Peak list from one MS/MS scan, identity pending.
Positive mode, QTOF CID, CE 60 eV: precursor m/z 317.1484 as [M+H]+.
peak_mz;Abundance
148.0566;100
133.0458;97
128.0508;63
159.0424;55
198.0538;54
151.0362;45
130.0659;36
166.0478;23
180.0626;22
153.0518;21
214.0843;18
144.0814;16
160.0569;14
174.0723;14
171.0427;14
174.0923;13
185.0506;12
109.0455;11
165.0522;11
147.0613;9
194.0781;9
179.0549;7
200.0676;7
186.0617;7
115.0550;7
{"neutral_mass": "316.1399", "precursor_ion": "C15H20F3N2O2+", "fragments": "214.0843 C11H11F3N+; 198.0538 C12H8NO2+; 194.0781 C11H10F2N+; 171.0427 C9H6F3+; 159.0424 C8H6F3+", "formula": "C15H19F3N2O2", "rdbe": "6", "groups": "amide, tertiary amine, benzene ring, morpholine, trifluoromethyl", "smiles": "CCNC(=O)CN1CCOC(c2ccccc2C(F)(F)F)C1"}
